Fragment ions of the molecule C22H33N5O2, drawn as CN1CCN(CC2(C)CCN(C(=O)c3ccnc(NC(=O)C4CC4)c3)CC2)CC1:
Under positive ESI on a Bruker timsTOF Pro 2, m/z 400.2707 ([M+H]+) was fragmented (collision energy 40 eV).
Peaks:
dominant, > 30 % | 189.067 [C10H9N2O2+] / 400.272 [C22H34N5O2+] / 300.172 [C17H22N3O2+]
intermediate, 5–30 % | 332.245 [C18H30N5O+] / 232.145 [C13H18N3O+] / 101.108 [C5H13N2+] / 121.040 [C6H5N2O+] / 282.160 [C17H20N3O+]
minor, ≤ 5 % | 161.072 [C9H9N2O+] / 343.214 [C19H27N4O2+] / 110.097 [C7H12N+] / 218.093 [C11H12N3O2+]
Ion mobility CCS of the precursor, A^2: 193.8
